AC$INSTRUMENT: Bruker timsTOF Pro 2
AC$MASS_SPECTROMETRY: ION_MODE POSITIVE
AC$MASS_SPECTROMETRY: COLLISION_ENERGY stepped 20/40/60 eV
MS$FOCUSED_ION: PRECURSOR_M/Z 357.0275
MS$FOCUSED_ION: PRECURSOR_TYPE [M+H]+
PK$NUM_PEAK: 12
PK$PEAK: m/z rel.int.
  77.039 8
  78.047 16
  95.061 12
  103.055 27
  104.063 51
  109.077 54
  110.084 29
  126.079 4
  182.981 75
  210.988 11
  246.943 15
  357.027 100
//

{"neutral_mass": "356.0194", "precursor_ion": "C14H18BrN2O2S+", "fragments": "246.943 C8H8BrO2S+; 182.981 C8H8Br+; 110.084 C6H10N2+; 109.077 C6H9N2+; 104.063 C8H8+; 103.055 C8H7+; 95.061 C5H7N2+; 77.039 C6H5+", "diagnostic_ions": "77.039 = phenyl", "formula": "C14H17BrN2O2S", "rdbe": "7", "groups": "benzene ring; imidazole; aryl bromide", "name": "1-(5-bromo-2,4-dimethylbenzenesulfonyl)-2-ethyl-4-methyl-1H-imidazole", "smiles": "CCc1nc(C)cn1S(=O)(=O)c1cc(Br)c(C)cc1C"}
